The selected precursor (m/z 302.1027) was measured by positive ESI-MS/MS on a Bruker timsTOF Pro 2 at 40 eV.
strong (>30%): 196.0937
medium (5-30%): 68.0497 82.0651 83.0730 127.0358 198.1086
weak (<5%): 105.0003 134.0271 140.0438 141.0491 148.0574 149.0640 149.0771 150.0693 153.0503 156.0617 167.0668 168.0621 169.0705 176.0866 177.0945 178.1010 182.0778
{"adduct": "[M+H]+", "formula": "C14H17F2NO2S", "groups": "sulfonamide, benzene ring, piperidine, aryl fluoride", "smiles": "O=S(=O)(C1CC1)N1CCC(c2c(F)cccc2F)CC1"}
